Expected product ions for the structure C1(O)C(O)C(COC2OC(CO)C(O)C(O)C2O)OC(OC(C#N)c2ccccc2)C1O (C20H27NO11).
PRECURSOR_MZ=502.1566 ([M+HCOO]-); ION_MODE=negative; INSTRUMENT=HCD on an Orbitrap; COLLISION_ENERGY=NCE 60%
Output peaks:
59.013  999 C2H3O2- / 69.034  60 C4H5O- / 71.013  661 C3H3O2- / 73.029  130 C3H5O2- / 83.014  60 C4H3O2- / 85.029  209 C4H5O2- / 87.008  41 C3H3O3- / 89.024  228 C3H5O3- / 95.013  56 C5H3O2- / 97.029  79 C5H5O2- / 99.008  42 C4H3O3- / 101.024  307 C4H5O3- / 113.024  185 C5H5O3- / 119.035  40 C4H7O4- / 125.024  115 C6H5O3- / 131.037  58 C8H5NO-
